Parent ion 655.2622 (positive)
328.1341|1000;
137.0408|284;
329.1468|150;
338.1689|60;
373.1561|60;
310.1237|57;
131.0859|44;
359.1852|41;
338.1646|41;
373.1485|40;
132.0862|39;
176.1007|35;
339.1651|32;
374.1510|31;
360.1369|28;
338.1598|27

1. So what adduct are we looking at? [2M+H]+
2. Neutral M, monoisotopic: 327.1271
3. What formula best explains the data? C19H18FNO3
4. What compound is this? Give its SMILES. Cc1c(F)cccc1C(=O)N1CC(C(=O)O)C(c2ccccc2)C1
5. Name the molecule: rac-(3R,4R)-1-(3-fluoro-2-methylbenzoyl)-4-phenylpyrrolidine-3-carboxylic acid
6. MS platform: Bruker timsTOF Pro 2
7. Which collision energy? 40 eV
8. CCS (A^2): 257.3
